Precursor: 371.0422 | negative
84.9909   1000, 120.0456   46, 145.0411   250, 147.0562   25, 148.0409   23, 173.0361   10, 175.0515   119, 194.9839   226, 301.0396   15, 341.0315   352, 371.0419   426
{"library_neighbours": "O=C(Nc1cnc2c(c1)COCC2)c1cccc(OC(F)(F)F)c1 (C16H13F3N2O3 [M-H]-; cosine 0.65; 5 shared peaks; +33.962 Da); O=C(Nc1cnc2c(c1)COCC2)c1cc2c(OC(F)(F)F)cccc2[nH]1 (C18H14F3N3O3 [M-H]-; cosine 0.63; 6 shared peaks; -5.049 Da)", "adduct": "[M-H]-", "formula": "C16H12ClF3N2O3", "fragments": "341.0315 C15H9ClF3N2O2-, 194.9839 C7H3ClF3O-, 175.0515 C9H7N2O2-, 145.0411 C8H5N2O-, 120.0456 C7H6NO-, 84.9909 CF3O-", "groups": "amide; benzene ring; pyridine; trifluoromethyl; aryl chloride", "smiles": "O=C(Nc1cnc2c(c1)COCC2)c1ccc(OC(F)(F)F)c(Cl)c1", "name": "3-chloro-N-{5H,7H,8H-pyrano[4,3-b]pyridin-3-yl}-4-(trifluoromethoxy)benzamide", "instrument": "Bruker timsTOF Pro 2", "collision_energy": "40 eV", "ccs": "182.5"}
